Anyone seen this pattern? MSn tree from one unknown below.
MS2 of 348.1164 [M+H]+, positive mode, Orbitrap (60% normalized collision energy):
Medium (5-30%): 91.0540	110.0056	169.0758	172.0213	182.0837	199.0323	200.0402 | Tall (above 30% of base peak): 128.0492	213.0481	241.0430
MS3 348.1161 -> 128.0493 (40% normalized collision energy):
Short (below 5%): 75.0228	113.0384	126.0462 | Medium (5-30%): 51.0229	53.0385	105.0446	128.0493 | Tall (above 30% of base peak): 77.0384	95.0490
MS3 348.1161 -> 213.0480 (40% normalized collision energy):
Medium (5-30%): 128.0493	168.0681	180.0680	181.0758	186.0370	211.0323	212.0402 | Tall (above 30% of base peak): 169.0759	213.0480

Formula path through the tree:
C20H18N3OS+ -(C8H9NO)-> C12H9N2S+
- Deduce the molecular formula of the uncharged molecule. C20H17N3OS
- SMILES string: Cc1ccccc1NC(=O)c1cc2c(C)nn(-c3ccccc3)c2s1
